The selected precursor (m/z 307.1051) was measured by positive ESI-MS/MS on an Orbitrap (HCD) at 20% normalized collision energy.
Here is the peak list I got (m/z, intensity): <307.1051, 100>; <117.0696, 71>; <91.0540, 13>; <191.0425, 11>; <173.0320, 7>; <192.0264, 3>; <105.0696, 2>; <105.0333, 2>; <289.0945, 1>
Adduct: [M+H]+
Neutral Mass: 306.0980
Precursor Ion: C16H14F3N2O+
Fragments: 191.0425 C7H6F3N2O+, 117.0696 C9H9+, 91.0540 C7H7+
Diagnostic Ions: 91.0540 = benzyl/tropylium
Formula: C16H13F3N2O
Rdbe: 10
Groups: benzene ring; pyridine; trifluoromethyl
Smiles: FC(F)(F)c1ccc(C2=NC(Cc3ccccc3)CO2)nc1
